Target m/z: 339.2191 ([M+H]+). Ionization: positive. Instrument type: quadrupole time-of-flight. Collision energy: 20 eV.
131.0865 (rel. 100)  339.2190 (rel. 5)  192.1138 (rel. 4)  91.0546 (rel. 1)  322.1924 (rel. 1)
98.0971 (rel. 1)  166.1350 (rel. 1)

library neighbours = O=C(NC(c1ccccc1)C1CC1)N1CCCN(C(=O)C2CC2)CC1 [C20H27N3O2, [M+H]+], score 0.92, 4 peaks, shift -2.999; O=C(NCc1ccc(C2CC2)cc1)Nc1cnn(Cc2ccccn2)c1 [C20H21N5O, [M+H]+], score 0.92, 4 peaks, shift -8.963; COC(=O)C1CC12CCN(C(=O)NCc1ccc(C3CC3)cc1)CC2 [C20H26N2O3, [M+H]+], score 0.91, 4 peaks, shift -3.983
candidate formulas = C18H31N2O2P (-1.5 ppm), C16H34O5S (-2.6 ppm), C20H26N4O (+3.4 ppm); 24 CHNOPSFCl formulas within 10 ppm
formula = C20H26N4O
name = N-[(4-cyclopropylphenyl)methyl]-4-[(1H-pyrazol-1-yl)methyl]piperidine-1-carboxamide
smiles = O=C(NCc1ccc(C2CC2)cc1)N1CCC(Cn2cccn2)CC1
